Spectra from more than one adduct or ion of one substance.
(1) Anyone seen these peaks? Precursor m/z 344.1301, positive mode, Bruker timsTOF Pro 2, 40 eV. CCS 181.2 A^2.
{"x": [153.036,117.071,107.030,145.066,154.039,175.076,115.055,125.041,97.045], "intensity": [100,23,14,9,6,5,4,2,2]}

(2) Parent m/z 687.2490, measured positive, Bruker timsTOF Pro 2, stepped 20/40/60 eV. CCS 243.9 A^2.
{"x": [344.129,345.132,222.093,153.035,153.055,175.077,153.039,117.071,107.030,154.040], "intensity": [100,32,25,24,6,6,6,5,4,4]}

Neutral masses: 343.1228 from 344.1301 as [M+H]+, 343.1209 from 687.2490 as [2M+H]+.
Question: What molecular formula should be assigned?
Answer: C19H18FNO4
Question: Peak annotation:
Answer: from the [2M+H]+ precursor, 344.129 C19H19FNO4+
Question: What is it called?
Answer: {4-[2-(1,3-dioxaindan-5-yl)pyrrolidine-1-carbonyl]-2-fluorophenyl}methanol
Question: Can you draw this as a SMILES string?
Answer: C1CCC(c2ccc3c(c2)OCO3)N1C(=O)c1ccc(CO)c(F)c1
